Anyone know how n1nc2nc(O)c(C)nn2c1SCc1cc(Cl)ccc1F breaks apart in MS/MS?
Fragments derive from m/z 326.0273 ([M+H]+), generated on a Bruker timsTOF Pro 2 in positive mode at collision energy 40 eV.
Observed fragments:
84.9857:2 107.0294:6 114.0924:4 124.0764:6 143.0067:100 155.0266:20 183.0213:22
